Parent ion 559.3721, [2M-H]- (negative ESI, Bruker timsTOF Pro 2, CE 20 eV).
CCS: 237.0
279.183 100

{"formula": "C14H24N4O2", "rdbe": "5"}
